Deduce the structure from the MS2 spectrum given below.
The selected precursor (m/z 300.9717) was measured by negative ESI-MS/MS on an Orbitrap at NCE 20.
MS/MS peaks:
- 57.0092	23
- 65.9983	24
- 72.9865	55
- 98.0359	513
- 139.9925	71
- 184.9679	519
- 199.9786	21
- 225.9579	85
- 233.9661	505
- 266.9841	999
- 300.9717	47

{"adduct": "[M-H]-", "formula": "C10H8Cl2N4OS", "name": "iKIX1", "smiles": "N#CCC(=O)NNC(=S)Nc1ccc(Cl)c(Cl)c1"}
